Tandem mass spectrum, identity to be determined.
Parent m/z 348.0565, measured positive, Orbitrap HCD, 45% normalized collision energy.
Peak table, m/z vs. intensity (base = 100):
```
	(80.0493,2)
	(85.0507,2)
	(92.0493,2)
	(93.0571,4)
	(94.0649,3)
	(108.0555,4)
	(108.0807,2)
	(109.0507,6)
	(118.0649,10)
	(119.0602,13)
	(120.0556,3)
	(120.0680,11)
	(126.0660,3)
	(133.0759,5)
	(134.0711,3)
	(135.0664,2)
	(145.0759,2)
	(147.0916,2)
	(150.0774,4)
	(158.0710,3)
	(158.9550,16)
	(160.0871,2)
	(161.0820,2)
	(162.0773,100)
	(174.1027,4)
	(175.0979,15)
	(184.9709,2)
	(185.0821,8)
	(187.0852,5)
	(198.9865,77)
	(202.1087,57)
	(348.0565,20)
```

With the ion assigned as [M+H]+, the free molecule has mass 348.0565 - 1.0073 = 347.0492.
Allowing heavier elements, C13H14BrN7 fits at -0.5 ppm (RDBE 10).
Formulas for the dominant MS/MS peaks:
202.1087 C10H12N5+, loss of C3H3BrN2
198.9865 C7H8BrN2+, loss of C6H7N5
185.0821 C10H9N4+, loss of C3H6BrN3
162.0773 C7H8N5+, loss of C6H7BrN2
158.9550 C4H4BrN2+, loss of C9H11N5
120.0680 C7H8N2+, loss of C6H7BrN5
119.0602 C7H7N2+, loss of C6H8BrN5
Q: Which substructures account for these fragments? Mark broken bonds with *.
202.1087 *CC1CN(c2cc(C)nc3ncnn23)C1
198.9865 *CC(C*)Cn1cc(Br)cn1
158.9550 *Cn1cc(Br)cn1
Compound: Cc1cc(N2CC(Cn3cc(Br)cn3)C2)n2ncnc2n1; Formula: C13H14BrN7
